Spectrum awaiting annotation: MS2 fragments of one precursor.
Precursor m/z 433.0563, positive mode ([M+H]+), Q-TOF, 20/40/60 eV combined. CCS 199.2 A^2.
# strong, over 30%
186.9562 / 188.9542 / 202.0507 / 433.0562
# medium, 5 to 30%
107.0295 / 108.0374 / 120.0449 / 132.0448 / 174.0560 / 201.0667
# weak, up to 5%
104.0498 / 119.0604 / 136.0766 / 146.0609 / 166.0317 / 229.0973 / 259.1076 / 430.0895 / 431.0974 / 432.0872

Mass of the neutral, [M+H]+ basis: 433.0563 - 1.0073 = 432.0490 Da
Allowing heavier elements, C20H18BrFN2O3 fits at +1.3 ppm (RDBE 12).
Peak-by-peak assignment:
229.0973 C13H13N2O2+, loss of C7H6BrFO
202.0507 C11H8NO3+, loss of C9H11BrFN
186.9562 C7H5BrF+, loss of C13H14N2O3
132.0448 C8H6NO+, loss of C12H13BrFNO2
120.0449 C7H6NO+, loss of C13H13BrFNO2
108.0374 C7H5F+, loss of C13H14BrN2O3
107.0295 C7H4F+, loss of C13H15BrN2O3
Each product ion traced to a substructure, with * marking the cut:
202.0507 *C(=O)c1ccc(N2C(=O)CCC2=O)cc1
186.9562 *Cc1cc(Br)ccc1F
108.0374 *Cc1cc(*)ccc1F
107.0295 *Cc1cc(*)ccc1F
Structure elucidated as CCN(Cc1cc(Br)ccc1F)C(=O)c1ccc(N2C(=O)CCC2=O)cc1; its formula is C20H18BrFN2O3.
